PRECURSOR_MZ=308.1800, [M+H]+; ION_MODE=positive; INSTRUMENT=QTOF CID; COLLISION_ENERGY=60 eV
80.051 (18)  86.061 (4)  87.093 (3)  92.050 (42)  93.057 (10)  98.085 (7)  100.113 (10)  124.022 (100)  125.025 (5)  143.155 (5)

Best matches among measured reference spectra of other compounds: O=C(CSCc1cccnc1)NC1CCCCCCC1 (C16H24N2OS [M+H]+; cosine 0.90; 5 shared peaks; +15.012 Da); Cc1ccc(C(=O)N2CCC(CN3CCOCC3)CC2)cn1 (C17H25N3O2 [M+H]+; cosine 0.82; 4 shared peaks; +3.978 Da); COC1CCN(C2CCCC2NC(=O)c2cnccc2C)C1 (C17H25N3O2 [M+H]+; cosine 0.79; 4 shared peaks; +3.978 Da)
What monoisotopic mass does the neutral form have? 307.1718
Candidate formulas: C14H30NO2PS (-2.5 ppm), C16H25N3OS (+2.9 ppm), C14H27FNO3P (+4.8 ppm), C12H25N3O6 (-5.2 ppm), C18H23F2NO (-6.7 ppm); 18 CHNOPSFCl formulas within 10 ppm
Which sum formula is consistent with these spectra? C16H25N3OS
Which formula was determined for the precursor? C16H26N3OS+
Major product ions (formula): 143.155 C8H19N2+, 124.022 C6H6NS+, 100.113 C6H14N+, 98.085 C5H10N2+, 92.050 C6H6N+, 87.093 C4H11N2+, 86.061 C4H8NO+, 80.051 C5H6N+
Predicted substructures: amide; tertiary amine; thioether; pyridine; piperazine
Please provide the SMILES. CC(C)C1CN(C)CCN1C(=O)CSCc1cccnc1
